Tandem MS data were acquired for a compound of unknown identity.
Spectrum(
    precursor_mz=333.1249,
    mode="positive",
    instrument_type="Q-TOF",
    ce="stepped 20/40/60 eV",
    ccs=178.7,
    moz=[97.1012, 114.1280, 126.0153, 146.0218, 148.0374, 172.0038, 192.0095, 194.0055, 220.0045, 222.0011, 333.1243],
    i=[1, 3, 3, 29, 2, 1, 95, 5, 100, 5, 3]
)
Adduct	[M+H]+
Formula	C15H19F3N2OS
Rdbe	6
Groups	amide; thioether; pyridine; trifluoromethyl
Smiles	O=C(CSc1ccc(C(F)(F)F)cn1)NC1CCCCCC1
